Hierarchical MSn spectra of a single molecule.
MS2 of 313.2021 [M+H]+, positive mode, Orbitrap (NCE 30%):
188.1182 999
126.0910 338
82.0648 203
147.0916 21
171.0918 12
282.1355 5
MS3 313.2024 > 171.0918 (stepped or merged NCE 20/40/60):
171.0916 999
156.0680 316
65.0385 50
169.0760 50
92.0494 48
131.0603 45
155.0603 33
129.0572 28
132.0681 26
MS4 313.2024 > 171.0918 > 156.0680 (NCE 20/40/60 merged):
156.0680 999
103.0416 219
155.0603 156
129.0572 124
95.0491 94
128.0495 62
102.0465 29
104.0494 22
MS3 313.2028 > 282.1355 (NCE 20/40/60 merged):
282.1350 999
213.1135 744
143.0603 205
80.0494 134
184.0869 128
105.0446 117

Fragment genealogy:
C18H25N4O+ -(C7H14N2O)-> C11H11N2+ -(CH3)-> C10H8N2+
- Candidate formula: C18H24N4O
- Resolved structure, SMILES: Cc1cc(C)n(-c2ccccc2NC(=O)CCC2CCNC2)n1
